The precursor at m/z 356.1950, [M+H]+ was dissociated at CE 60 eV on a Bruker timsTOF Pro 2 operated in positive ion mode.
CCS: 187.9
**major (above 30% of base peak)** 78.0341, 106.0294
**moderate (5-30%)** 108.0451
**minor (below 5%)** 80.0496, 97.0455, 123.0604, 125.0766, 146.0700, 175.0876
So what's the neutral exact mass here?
355.1871
What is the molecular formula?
C18H24F3N3O
Key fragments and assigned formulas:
108.0451 C6H6NO+, 106.0294 C6H4NO+, 78.0341 C5H4N+
Best-matching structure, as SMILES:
O=C(c1cccnc1)N1CCC(NCC2CCC(C(F)(F)F)CC2)C1
